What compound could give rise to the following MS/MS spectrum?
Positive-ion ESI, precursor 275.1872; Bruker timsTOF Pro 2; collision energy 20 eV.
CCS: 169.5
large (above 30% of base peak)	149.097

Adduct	[M+H]+
Formula	C15H22N4O
Smiles	COc1c(C)cc(CN(C)Cc2cn(C)nn2)cc1C
Name	[(4-methoxy-3,5-dimethylphenyl)methyl](methyl)[(1-methyl-1H-1,2,3-triazol-4-yl)methyl]amine
